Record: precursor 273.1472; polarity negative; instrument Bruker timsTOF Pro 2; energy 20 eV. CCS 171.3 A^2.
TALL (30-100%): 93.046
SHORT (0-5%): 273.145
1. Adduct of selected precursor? [M-H]-
2. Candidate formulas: C13H18N6O (+1.0 ppm), C11H23N4O2P (-5.1 ppm), C12H23ClN4O (-5.7 ppm), C12H22N2O5 (+5.9 ppm), C17H22O3 (-8.8 ppm); 14 CHNOPSFCl formulas within 10 ppm
3. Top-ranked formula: C13H18N6O
4. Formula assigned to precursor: C13H17N6O-
5. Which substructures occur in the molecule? urea, pyridine
6. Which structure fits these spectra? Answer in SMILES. CC(C)c1nnc(CNC(=O)Nc2ccncc2)n1C
